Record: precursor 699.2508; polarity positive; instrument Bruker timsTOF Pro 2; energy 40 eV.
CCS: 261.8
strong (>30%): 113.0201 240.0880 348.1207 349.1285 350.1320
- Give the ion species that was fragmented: [2M+H]+
- MolecularFormula: C20H16FN3O2
- What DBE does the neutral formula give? 14
